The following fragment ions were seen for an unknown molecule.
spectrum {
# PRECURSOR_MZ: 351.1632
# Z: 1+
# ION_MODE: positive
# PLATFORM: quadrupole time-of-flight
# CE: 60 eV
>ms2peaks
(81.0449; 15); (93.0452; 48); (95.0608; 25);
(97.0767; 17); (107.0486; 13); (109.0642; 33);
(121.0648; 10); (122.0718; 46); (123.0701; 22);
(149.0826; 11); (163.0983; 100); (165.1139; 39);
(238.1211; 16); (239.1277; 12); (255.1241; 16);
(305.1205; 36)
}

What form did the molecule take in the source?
[M+H]+
Formula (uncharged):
C17H20F2N4O2
Resolved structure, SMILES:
N1(c2nccc(N(C)C)n2)CCOC(c2ccc(OC(F)F)cc2)C1
